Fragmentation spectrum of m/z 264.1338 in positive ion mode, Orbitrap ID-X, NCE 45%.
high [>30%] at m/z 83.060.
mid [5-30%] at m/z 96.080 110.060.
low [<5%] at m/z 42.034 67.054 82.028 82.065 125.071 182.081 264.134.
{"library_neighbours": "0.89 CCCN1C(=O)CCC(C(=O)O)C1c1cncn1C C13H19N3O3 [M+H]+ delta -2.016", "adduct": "[M+H]+", "candidate_formulas": "C11H19F2N3S (-1.0 ppm), C13H17N3O3 (-1.8 ppm), C7H18N7O2P (+2.1 ppm), C8H17F4N3O2 (+3.2 ppm), C13H20ClF2N (+4.9 ppm); 6 CHNOPSFCl formulas within 5 ppm", "formula": "C13H17N3O3", "precursor_ion": "C13H18N3O3+", "fragments": "110.060 C6H8NO+; 96.080 C6H10N+; 83.060 C4H7N2+; 82.028 C4H4NO+", "smiles": "Cn1cncc1C1C(C(=O)O)CCC(=O)N1C1CC1"}
